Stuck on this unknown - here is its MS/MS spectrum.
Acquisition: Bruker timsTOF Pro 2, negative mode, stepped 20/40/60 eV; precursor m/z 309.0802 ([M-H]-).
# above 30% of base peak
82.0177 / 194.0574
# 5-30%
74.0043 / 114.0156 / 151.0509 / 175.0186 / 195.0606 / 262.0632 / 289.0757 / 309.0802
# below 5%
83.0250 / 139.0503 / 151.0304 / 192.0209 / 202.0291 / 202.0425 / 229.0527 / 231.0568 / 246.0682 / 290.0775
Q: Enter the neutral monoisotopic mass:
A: 310.0877
Q: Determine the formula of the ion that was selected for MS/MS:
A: C13H11F2N4O3-
Q: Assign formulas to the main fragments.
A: 289.0757 C13H10FN4O3-, 194.0574 C8H8N3O3-, 82.0177 C3H2N2O-
Q: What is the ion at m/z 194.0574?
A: C8H8N3O3-
Q: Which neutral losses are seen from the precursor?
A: FH (hydrogen fluoride) to 289.0757
Q: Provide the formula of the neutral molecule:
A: C13H12F2N4O3
Q: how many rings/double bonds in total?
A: 9
Q: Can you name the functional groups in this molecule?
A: amide, pyridine, pyrazole, aryl fluoride
Q: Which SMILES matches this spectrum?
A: O=C(NC1COCC1Oc1cn[nH]c1)c1ncc(F)cc1F
